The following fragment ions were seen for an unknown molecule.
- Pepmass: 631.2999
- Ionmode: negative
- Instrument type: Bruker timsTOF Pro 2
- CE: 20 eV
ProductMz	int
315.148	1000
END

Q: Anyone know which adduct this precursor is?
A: [2M-H]-
Q: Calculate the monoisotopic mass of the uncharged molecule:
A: 316.1535
Q: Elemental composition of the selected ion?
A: C32H39N8O6-
Q: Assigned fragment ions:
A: 315.148 C16H19N4O3-
Q: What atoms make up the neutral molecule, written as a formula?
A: C16H20N4O3
Q: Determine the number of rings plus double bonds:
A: 9
Q: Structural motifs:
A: carboxylic acid; amide; pyridine; pyrazole
Q: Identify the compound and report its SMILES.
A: c1c(C(=O)O)ccnc1C(=O)NC(CC)c1c(C)nn(C)c1C
